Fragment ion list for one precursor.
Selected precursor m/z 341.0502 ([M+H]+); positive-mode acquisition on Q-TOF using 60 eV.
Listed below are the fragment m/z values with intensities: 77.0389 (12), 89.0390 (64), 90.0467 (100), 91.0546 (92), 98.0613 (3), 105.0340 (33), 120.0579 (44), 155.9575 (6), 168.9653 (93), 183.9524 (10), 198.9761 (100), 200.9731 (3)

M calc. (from [M+H]+): 341.0502 - 1.0073 = 340.0429 Da
Elemental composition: C14H17BrN2O3, +2.0 ppm, RDBE 7.
Breaking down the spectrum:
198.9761 C8H8BrO+, loss of C6H10N2O2
168.9653 C7H6Br+, loss of C7H12N2O3
120.0579 C8H8O+, loss of C6H10BrN2O2
105.0340 C7H5O+, loss of C7H13BrN2O2
91.0546 C7H7+, loss of C7H11BrN2O3; benzyl/tropylium
90.0467 C7H6+, loss of C7H12BrN2O3
89.0390 C7H5+, loss of C7H13BrN2O3
Assign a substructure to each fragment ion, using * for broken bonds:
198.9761 *Cc1cc(Br)cc(OC)c1
168.9653 *Cc1cc(*)cc(Br)c1
120.0579 *Cc1cc(*)cc(OC)c1
105.0340 *c1cc(*)cc(OC)c1
The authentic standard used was N-[(3-bromo-5-methoxyphenyl)methyl]-3-methyl-2-oxopyrrolidine-3-carboxamide, C14H17BrN2O3, SMILES COc1cc(Br)cc(CNC(=O)C2(C)CCNC2=O)c1.
